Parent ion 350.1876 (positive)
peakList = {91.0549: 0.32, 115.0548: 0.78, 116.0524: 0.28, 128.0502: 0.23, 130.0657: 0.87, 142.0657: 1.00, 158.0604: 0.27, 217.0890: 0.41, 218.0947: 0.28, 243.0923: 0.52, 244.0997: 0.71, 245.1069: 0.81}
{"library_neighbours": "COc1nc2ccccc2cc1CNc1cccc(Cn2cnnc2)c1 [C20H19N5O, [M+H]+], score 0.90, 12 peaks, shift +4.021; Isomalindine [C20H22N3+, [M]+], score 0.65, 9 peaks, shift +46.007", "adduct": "[M+H]+", "candidate_formulas": "C10H26ClF2N7O2 (-0.4 ppm), C21H23N3O2 (+3.7 ppm), C16H21F2N7 (-6.7 ppm); 38 CHNOPSFCl formulas within 10 ppm", "formula": "C21H23N3O2", "fragments": "245.1069 C17H13N2+, 142.0657 C10H8N+, 130.0657 C9H8N+", "diagnostic_ions": "91.0549 = benzyl/tropylium", "name": "N-[(3-{[(2-methoxyquinolin-3-yl)methyl]amino}phenyl)methyl]-N-methylacetamide", "smiles": "COc1nc2ccccc2cc1CNc1cccc(CN(C)C(C)=O)c1", "instrument": "Bruker timsTOF Pro 2", "collision_energy": "60 eV", "ccs": "176.0"}
